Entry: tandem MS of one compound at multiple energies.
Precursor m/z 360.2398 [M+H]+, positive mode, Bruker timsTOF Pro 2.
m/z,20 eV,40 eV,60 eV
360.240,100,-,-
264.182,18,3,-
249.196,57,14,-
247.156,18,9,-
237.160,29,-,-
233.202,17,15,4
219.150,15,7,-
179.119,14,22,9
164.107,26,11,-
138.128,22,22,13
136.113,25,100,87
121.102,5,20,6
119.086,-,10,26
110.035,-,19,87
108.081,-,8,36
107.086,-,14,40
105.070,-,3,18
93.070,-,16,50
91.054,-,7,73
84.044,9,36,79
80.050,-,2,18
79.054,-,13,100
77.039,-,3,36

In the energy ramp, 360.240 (C19H30N5O2+) starts as the base peak and 79.054 (C6H7+) ends as it.
fragments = 264.182 C13H22N5O+, 249.196 C15H25N2O+, 247.156 C13H19N4O+, 237.160 C13H21N2O2+, 233.202 C15H25N2+, 219.150 C13H19N2O+, 179.119 C10H15N2O+, 164.107 C10H14NO+
formula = C19H29N5O2
name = N-[8-(5-methyl-2H-1,2,3-triazole-4-carbonyl)-8-azaspiro[4.5]decan-1-yl]-2-(2-methylcyclopropyl)acetamide
smiles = Cc1n[nH]nc1C(=O)N1CCC2(CCCC2NC(=O)CC2CC2C)CC1
